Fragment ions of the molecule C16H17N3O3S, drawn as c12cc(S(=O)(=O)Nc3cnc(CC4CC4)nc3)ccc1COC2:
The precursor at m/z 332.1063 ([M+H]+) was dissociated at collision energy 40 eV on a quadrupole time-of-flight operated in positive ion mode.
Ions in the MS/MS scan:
+++ > 30 % at m/z 108.0565 134.0720 148.0877 149.0955.
++ 5–30 % at m/z 107.0612 109.0639 121.0766 122.0718 122.0844.
+ ≤ 5 % at m/z 81.0458 119.0499 133.0766.
